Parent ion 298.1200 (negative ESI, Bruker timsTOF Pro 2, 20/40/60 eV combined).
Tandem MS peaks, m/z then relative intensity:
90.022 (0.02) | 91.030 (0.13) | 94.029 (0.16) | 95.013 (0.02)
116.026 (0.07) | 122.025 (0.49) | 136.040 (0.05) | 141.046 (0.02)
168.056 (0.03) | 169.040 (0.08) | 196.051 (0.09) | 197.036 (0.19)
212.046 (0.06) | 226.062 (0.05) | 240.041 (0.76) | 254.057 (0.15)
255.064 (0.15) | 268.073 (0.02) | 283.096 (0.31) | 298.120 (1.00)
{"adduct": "[M-H]-", "formula": "C16H17N3O3", "smiles": "COc1ccc(NC(=O)c2cc(C#N)c[nH]2)cc1OC(C)C"}
